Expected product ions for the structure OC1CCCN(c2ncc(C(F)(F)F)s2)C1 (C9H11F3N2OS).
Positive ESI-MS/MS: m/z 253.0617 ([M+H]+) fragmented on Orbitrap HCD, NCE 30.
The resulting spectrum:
<181.004, 16> [C5H4F3N2S+] <207.020, 30> [C7H6F3N2S+] <235.051, 100> [C9H10F3N2S+] <253.062, 37> [C9H12F3N2OS+]
